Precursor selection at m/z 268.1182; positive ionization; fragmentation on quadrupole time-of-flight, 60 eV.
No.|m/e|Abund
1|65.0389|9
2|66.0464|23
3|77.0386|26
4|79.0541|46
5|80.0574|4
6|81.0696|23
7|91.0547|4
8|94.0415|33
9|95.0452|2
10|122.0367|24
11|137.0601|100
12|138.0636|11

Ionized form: [M+H]+. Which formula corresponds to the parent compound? C13H17NO5. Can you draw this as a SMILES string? CCc1cc(C)c(C(=O)N2CCOC(C(=O)O)C2)o1.
